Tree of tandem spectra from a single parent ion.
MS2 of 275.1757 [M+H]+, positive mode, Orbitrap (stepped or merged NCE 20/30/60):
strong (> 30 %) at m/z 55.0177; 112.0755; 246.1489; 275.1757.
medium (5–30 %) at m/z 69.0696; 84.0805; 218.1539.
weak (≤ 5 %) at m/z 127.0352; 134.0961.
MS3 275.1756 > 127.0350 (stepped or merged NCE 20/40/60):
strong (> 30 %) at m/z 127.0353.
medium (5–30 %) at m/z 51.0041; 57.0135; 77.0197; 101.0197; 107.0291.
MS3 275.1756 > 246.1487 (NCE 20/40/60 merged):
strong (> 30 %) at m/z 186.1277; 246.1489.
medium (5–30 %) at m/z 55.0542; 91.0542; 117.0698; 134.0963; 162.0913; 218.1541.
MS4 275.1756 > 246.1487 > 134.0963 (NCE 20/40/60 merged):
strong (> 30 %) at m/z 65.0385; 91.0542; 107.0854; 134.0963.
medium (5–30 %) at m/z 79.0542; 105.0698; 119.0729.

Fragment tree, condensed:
C16H23N2O2+ -(CH3N)-> C15H20NO2+ -(C6H8O2)-> C9H12N+
{"formula": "C16H22N2O2", "smiles": "CCc1cc(NC(=O)C2(C)CCC(=O)NC2)ccc1C"}
